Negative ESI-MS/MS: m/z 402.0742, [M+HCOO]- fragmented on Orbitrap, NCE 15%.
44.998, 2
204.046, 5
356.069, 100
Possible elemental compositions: C17H12FN3O5 (-0.3 ppm), C10H17F5NO5P (-1.3 ppm), C11H16N7O3PS (-3.6 ppm); 60 CHNOPSFCl formulas within 5 ppm
Formula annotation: C17H12FN3O5
Major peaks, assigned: 356.069 C17H11FN3O5-
Any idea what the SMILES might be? O=C(Cn1c(=O)oc2cc([N+](=O)[O-])ccc21)N1CCc2ccc(F)cc21
